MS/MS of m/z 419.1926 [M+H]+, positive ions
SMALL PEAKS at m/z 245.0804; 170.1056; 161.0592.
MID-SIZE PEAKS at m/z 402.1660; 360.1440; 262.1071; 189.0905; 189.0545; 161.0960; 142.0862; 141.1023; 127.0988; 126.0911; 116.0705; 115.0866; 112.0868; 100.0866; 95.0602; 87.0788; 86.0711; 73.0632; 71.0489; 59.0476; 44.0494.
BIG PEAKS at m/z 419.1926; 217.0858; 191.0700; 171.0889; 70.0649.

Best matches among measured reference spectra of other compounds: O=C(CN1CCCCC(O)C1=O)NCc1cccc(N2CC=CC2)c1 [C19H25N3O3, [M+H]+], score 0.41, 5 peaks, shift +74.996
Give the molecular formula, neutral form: C20H26N4O6
Which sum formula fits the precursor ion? C20H27N4O6+
Structure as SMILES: CCc1cc(=O)oc2cc(OC(C)C(=O)NC(CCCN=C(N)N)C(=O)O)ccc12
Compound: EiM08-08824
Instrument: Orbitrap ID-X
Collision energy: merged NCE 20/45/60
